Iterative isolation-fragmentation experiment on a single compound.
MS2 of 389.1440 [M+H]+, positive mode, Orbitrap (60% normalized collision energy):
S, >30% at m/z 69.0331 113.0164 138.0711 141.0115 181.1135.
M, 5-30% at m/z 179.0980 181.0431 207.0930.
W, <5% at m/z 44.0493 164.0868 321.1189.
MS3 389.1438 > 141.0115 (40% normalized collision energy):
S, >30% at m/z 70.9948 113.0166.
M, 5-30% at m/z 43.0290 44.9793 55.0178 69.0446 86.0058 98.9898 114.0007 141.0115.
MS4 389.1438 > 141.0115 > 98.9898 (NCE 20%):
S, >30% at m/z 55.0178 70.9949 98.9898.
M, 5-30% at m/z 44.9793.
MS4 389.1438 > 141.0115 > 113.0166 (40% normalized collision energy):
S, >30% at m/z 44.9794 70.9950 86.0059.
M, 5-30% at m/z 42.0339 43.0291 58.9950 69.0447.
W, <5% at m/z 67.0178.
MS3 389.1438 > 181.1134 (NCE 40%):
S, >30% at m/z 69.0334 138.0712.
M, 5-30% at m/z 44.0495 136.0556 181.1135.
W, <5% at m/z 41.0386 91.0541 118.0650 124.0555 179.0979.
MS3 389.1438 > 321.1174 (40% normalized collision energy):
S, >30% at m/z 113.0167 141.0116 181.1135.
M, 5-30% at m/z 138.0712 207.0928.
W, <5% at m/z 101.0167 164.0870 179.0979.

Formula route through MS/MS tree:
C19H22FN4O2S+ -(C14H17FN2O)-> C5H5N2OS+ -(CH2N2)-> C4H3OS+
C19H22FN4O2S+ -(C14H17FN2O)-> C5H5N2OS+ -(CO)-> C4H5N2S+
C19H22FN4O2S+ -(C9H8N2O2S)-> C10H14FN2+
C19H22FN4O2S+ -(C4H4O)-> C15H18FN4OS+
- Top-ranked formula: C19H21FN4O2S
- Annotated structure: c1(N2CCN(C(=O)Cc3csc(NC(=O)C4CC4)n3)CC2)ccc(F)cc1
